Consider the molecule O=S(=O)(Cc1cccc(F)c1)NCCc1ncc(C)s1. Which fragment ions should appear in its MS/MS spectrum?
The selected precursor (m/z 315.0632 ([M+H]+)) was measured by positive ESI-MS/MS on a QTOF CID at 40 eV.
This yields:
masses = [83.030, 109.046, 113.030, 114.038]
heights = [6, 100, 3, 9]
label = ["", "C7H6F+", "", ""]
